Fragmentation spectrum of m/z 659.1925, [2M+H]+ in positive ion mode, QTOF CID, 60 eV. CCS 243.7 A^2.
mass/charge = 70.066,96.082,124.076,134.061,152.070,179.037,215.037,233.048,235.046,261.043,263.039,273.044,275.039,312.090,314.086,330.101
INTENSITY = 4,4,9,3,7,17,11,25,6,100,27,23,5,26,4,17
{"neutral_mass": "329.0931", "formula": "C17H16ClN3O2", "diagnostic_ions": "70.066 = pyrrolinium (proline/pyrrolidine immonium)", "smiles": "O=C(Nc1ccc(Cl)c2cccnc12)C1CC(=O)N(C2CC2)C1"}
